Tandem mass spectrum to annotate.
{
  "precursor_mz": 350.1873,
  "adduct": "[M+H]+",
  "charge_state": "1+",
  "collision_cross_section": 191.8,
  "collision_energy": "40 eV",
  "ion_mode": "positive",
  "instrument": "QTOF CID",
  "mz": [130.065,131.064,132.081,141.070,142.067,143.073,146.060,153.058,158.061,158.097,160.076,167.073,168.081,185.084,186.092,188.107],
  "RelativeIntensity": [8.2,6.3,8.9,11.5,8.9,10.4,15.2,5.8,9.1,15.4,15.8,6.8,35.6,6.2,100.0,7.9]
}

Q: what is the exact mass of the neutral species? 349.1790. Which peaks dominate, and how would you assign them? 186.092 C12H12NO+, 168.081 C12H10N+, 160.076 C10H10NO+, 158.097 C11H12N+, 143.073 C10H9N+. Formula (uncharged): C21H23N3O2. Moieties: amide; benzene ring; imidazole. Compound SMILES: CCOCC1(C(=O)Nc2cccc(Cn3cnc4ccccc43)c2)CC1.
